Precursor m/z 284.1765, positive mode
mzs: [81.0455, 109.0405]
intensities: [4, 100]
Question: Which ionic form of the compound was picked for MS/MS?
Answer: [M+H]+
Question: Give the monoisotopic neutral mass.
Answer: 283.1685
Question: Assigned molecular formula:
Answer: C17H21N3O
Question: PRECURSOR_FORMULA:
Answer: C17H22N3O+
Question: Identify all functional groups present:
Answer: amide; benzene ring; imidazole
Question: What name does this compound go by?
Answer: 3,3-diethyl-1-(1-methyl-1H-imidazole-4-carbonyl)-2,3-dihydro-1H-indole
Question: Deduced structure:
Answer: CCC1(CC)CN(C(=O)c2cn(C)cn2)c2ccccc21
Question: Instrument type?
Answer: Bruker timsTOF Pro 2
Question: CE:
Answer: 40 eV
Question: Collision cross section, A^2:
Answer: 168.3
